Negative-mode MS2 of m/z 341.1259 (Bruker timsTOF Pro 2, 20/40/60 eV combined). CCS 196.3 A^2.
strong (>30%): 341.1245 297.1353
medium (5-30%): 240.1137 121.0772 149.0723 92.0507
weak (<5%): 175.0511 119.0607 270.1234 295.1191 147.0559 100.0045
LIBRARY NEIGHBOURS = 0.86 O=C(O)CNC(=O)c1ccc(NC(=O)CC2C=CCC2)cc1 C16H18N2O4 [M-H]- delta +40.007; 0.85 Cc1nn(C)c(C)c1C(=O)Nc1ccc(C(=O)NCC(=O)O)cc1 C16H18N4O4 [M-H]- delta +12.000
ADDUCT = [M-H]-
FORMULA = C17H18N4O4
FRAGMENTS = 297.1353 C16H17N4O2-; 240.1137 C14H14N3O-; 175.0511 C9H7N2O2-; 149.0723 C8H9N2O-; 121.0772 C7H9N2-; 119.0607 C7H7N2-; 92.0507 C6H6N-
SMILES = O=C(O)CNC(=O)c1ccc(NC(=O)c2cnn3c2CCCC3)cc1
